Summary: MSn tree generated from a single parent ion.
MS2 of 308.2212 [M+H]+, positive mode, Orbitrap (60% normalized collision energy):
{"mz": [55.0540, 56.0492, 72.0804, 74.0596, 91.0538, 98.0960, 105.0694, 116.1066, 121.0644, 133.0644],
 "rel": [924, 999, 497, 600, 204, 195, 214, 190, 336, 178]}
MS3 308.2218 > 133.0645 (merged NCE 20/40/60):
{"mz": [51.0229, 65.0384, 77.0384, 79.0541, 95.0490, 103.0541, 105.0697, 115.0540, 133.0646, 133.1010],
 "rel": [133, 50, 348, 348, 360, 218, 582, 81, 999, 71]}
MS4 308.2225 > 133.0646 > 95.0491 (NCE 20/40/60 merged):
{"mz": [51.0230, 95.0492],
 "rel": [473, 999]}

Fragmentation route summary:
C18H30NO3+ -(C9H21NO2)-> C9H9O+ -(C3H2)-> C6H7O+
Q: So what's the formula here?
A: C18H29NO3
Q: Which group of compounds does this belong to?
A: Phenols / Tyrosols and derivatives
Q: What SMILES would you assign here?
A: CC(C)NCC(O)COc1ccc(CCOCC2CC2)cc1
Q: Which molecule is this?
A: Levobetaxolol
